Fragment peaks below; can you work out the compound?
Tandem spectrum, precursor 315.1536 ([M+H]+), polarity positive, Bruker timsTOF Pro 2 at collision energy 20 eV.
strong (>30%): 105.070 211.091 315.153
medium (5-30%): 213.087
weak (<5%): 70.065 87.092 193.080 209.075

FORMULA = C18H22N2OS
NAME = N-[1-(1-phenylethyl)pyrrolidin-3-yl]-2-(thiophen-2-yl)acetamide
SMILES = CC(c1ccccc1)N1CCC(NC(=O)Cc2cccs2)C1
